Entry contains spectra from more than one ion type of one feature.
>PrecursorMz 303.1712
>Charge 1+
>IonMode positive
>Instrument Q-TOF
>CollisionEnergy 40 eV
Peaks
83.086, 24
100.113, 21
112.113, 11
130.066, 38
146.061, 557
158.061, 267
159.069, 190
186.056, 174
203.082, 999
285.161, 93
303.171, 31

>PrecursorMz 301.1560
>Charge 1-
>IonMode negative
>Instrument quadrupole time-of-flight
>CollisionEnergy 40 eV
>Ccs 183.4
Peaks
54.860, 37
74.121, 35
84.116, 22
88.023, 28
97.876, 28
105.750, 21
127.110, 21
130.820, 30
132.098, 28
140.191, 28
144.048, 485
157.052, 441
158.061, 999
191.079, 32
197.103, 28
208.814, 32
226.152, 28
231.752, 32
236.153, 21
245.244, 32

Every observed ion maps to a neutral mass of 302.1639 from 303.1712 as [M+H]+, 302.1633 from 301.1560 as [M-H]-.
Formula: C17H22N2O3
Fragments: from the [M-H]- precursor, 158.061 C10H8NO-; 157.052 C10H7NO-
Smiles: CC(C)(O)C(C)(C)NC(=O)Cn1ccc(=O)c2ccccc21
Name: N-(3-hydroxy-2,3-dimethylbutan-2-yl)-2-(4-oxo-1,4-dihydroquinolin-1-yl)acetamide
